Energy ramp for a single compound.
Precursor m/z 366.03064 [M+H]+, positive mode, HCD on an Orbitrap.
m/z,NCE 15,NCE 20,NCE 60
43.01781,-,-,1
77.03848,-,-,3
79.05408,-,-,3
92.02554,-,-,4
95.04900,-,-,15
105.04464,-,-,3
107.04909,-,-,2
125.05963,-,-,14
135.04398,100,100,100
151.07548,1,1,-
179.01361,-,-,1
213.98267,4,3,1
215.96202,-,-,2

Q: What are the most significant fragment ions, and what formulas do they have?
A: 135.04398 C8H7O2+; 95.04900 C6H7O+
Q: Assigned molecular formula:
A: C17H13Cl2NO4
Q: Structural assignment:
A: COc1ccc(C(=O)CC2(O)C(=O)Nc3c(Cl)ccc(Cl)c32)cc1
Q: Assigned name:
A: YK-4-279
